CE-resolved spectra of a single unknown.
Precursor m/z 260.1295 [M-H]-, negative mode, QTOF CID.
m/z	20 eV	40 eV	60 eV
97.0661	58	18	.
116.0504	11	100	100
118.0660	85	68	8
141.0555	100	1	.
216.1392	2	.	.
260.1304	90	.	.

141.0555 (C7H9O3-) is most intense at low collision energy but is overtaken by 116.0504 (C8H6N-) at high collision energy.
- Main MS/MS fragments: 141.0555 C7H9O3-; 118.0660 C8H8N-; 116.0504 C8H6N-; 97.0661 C6H9O-
- Based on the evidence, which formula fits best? C15H19NO3
- Translate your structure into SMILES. CC(C)(CC(=O)O)CC(=O)N1CCc2ccccc21
- Library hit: 5-(2,3-dihydro-1H-indol-1-yl)-3,3-dimethyl-5-oxopentanoic acid
